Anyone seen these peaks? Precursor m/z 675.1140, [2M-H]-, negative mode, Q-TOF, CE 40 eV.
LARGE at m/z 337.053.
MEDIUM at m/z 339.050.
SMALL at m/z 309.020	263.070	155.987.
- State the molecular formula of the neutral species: C14H15ClN4O2S
- Interpreted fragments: 337.053 C14H14ClN4O2S-
- What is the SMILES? O=C(CSc1n[nH]c(=O)[nH]1)NC1(c2ccc(Cl)cc2)CCC1
